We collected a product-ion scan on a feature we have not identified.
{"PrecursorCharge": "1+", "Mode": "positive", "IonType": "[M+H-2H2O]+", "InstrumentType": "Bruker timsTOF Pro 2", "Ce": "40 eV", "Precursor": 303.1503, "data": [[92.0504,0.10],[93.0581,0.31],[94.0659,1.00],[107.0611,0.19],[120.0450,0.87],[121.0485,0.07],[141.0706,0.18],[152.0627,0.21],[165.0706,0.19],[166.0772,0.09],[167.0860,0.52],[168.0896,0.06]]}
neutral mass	338.1630
precursor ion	C20H19N2O+
fragments	120.0450 C7H6NO+; 94.0659 C6H8N+; 93.0581 C6H7N+
formula	C20H22N2O3
rdbe	11
groups	amide, lactam, benzene ring
smiles	c1cc(COC(C)C)ccc1C(=O)Nc1ccc2c(c1)C(=O)NCC2
